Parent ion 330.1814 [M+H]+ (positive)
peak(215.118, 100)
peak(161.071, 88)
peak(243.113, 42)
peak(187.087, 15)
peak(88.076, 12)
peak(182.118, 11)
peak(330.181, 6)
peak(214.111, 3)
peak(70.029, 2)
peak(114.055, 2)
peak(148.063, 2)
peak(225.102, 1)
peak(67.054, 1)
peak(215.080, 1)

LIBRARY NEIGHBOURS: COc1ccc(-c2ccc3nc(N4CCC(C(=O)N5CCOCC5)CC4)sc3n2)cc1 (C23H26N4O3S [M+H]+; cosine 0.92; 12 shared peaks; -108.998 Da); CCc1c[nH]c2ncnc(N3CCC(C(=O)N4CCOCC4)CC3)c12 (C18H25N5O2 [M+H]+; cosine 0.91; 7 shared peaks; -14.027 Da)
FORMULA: C18H23N3O3
FRAGMENTS: 243.113 C14H15N2O2+, 215.118 C13H15N2O+, 187.087 C11H11N2O+, 161.071 C9H9N2O+, 88.076 C4H10NO+
SMILES: Cc1ccc2oc(N3CCC(C(=O)N4CCOCC4)CC3)nc2c1
INSTRUMENT: Orbitrap ID-X
COLLISION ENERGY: 45% (normalized)
